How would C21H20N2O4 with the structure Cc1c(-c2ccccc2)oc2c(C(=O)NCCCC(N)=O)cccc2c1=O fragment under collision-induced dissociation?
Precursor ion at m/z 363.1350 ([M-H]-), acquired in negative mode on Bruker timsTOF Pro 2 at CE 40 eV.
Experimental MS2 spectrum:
> 30 %: 207.081 [C15H11O-] 209.060 235.076 [C16H11O2-]
Ion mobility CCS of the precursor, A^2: 187.9
